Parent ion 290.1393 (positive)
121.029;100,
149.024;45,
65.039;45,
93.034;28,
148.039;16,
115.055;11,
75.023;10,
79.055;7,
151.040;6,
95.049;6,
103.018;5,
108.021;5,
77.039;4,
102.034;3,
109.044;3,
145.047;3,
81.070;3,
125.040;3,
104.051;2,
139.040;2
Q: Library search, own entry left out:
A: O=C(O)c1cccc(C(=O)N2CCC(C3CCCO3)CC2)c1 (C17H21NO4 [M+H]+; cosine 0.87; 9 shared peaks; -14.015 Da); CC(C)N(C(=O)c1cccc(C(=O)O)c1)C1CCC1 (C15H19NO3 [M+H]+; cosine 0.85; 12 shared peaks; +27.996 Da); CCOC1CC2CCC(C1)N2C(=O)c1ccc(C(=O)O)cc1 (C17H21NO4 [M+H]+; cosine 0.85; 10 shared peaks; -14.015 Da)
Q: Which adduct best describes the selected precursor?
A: [M+H]+
Q: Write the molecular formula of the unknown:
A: C16H19NO4
Q: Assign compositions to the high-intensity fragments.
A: 149.024 C8H5O3+, 121.029 C7H5O2+, 65.039 C5H5+
Q: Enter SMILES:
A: O=C(O)c1cccc(C(=O)N2CCOC3CCCCC32)c1
Q: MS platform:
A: Bruker timsTOF Pro 2
Q: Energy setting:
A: 60 eV
Q: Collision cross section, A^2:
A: 168.7
